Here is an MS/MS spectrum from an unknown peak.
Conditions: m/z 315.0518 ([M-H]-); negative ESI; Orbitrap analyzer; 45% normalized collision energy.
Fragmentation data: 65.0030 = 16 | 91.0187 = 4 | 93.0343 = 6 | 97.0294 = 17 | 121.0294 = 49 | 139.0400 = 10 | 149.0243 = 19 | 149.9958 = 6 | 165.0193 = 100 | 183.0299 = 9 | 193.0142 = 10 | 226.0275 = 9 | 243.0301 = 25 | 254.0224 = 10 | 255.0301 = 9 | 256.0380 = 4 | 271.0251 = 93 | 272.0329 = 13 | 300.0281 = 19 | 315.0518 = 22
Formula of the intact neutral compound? C16H12O7
Write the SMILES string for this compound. COc1cc(O)cc2oc(-c3ccc(O)c(O)c3)c(O)c(=O)c12
Compound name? Azaleatin
